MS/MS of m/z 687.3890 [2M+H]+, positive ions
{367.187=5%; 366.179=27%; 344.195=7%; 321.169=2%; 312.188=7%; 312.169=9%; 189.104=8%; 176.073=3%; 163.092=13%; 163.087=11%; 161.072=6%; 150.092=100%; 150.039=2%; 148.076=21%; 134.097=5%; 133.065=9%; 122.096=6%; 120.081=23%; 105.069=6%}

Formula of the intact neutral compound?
C19H25N3O3
Q: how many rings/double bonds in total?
9
Which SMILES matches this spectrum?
CCC(NC(=O)N1CCCC1c1ccc(COC)o1)c1ccncc1
Instrument:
Bruker timsTOF Pro 2
Collision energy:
60 eV
Collision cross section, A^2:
260.2
